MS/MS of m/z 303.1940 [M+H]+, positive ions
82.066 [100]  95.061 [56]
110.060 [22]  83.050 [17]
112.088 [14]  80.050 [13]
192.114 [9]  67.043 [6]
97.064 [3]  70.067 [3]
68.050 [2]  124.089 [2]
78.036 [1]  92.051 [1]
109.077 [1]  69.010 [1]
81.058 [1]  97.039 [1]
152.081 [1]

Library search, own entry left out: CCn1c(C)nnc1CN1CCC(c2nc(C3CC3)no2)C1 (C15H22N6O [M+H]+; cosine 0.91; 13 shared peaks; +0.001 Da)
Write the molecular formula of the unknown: C15H22N6O
Lost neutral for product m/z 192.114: C5H9N3
Characteristic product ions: 70.067 = pyrrolinium (proline/pyrrolidine immonium)
Which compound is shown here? 3-cyclopropyl-5-{1-[(5-ethyl-4-methyl-4H-1,2,4-triazol-3-yl)methyl]pyrrolidin-3-yl}-1,2,4-oxadiazole
Molecular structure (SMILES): CCc1nnc(CN2CCC(c3nc(C4CC4)no3)C2)n1C
Which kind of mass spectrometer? Bruker timsTOF Pro 2
Which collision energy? 60 eV
Collision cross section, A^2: 172.6
